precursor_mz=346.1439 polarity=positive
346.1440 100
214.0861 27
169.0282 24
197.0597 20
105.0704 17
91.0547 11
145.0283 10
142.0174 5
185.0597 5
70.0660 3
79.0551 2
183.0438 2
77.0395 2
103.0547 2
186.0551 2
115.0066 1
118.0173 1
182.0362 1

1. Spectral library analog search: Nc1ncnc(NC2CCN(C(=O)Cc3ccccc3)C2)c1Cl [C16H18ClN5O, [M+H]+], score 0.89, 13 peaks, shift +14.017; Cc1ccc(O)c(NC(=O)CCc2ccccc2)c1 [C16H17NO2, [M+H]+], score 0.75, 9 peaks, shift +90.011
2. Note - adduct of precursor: [M+H]+
3. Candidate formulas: C17H22F3NOS (-2.3 ppm), C17H20ClN5O (+2.9 ppm), C16H21F2NO5 (-6.2 ppm), C20H18F3NO (+7.5 ppm), C19H23NO3S (-9.4 ppm); 64 CHNOPSFCl formulas within 10 ppm
4. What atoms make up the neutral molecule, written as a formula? C17H20ClN5O
5. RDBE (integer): 10
6. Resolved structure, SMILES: N(c1ncnc(N)c1Cl)C1CCN(C(=O)CCc2ccccc2)C1
7. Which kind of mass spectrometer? Bruker timsTOF Pro 2
8. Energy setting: 20/40/60 eV combined
9. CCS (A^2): 171.6
